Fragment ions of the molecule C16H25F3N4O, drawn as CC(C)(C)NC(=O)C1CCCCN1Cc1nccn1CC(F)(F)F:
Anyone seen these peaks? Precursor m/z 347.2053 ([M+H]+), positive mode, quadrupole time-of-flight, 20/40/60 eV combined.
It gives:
84.081 ... 0.98
96.081 ... 0.23
112.076 ... 0.48
141.103 ... 0.28
163.048 ... 0.76
197.166 ... 0.37
246.122 ... 0.98
347.206 ... 1.00
CCS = 179.2
